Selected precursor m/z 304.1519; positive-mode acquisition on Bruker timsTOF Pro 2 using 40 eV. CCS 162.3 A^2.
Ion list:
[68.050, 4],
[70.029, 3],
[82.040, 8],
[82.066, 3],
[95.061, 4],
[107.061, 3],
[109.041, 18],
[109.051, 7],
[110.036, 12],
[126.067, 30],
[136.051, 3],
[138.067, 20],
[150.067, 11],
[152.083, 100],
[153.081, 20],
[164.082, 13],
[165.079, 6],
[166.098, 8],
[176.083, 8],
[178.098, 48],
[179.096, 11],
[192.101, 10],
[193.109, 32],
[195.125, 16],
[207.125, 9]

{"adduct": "[M+H]+", "formula": "C13H17N7O2", "smiles": "COc1ccnc(N2CCN(C(=O)Cn3cncn3)CC2)n1"}
